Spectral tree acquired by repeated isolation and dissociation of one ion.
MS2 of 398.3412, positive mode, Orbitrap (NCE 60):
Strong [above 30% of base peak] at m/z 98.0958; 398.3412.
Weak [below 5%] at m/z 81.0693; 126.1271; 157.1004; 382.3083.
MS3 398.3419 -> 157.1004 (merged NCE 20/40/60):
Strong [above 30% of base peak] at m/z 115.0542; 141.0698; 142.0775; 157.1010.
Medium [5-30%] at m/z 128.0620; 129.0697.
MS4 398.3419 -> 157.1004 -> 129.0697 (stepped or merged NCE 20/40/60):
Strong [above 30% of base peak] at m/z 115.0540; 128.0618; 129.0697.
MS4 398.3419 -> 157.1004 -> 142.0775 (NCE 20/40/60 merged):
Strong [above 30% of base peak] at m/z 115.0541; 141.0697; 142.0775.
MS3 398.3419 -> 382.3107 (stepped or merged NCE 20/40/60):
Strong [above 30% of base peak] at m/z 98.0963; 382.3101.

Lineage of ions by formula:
C27H44NO+ -(C15H31NO)-> C12H13+ -(C2H4)-> C10H9+
C27H44NO+ -(C15H31NO)-> C12H13+ -(CH3)-> C11H10+
C27H44NO+ -(CH4)-> C26H40NO+
adduct	[M+H]+
formula	C27H43NO
class	Steroids and steroid derivatives
smiles	CC1CCC2C(C)C3C(CC4C5CC=C6CC(O)CCC6(C)C5CCC43C)N2C1
name	Solanidine
reported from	Solanum tuberosum, Veratrum taliense, Solanum chacoense, among others
